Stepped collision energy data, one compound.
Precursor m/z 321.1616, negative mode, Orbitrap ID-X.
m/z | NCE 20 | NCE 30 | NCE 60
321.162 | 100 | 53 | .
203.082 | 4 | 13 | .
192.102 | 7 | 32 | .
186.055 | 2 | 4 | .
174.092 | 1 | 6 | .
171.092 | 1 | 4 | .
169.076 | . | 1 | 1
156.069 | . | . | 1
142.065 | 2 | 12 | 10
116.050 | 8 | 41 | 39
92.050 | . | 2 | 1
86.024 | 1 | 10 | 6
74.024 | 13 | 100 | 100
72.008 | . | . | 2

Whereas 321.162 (C20H21N2O2-) is the most intense fragment under gentle conditions, 74.024 (C2H4NO2-) prevails under harsh ones.
1. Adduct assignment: [M-H]-
2. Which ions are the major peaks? 203.082 C11H11N2O2-; 192.102 C11H14NO2-; 142.065 C10H8N-; 116.050 C8H6N-; 86.024 C3H4NO2-; 74.024 C2H4NO2-
3. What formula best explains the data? C20H22N2O2
4. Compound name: N-(2-phenylpropyl)tryptophan
5. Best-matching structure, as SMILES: O=C(O)C(Cc1c[nH]c2ccccc12)NCC(C)c1ccccc1
